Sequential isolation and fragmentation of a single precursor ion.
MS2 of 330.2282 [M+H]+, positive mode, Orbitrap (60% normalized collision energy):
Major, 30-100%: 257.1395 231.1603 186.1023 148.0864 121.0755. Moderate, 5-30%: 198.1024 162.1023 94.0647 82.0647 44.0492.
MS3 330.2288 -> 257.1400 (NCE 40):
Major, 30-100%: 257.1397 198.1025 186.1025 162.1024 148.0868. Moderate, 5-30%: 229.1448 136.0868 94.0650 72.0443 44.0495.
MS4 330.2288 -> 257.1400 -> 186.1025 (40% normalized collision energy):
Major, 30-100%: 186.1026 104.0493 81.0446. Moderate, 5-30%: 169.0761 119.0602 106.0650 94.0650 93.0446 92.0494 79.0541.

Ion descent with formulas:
C18H28N5O+ -(C4H11N)-> C14H17N4O+ -(C3H5NO)-> C11H12N3+
1. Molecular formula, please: C18H27N5O
2. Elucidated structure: CC(C)(C)NC(=O)N1CC2CN(c3ccc(C4CC4)nn3)CC2C1
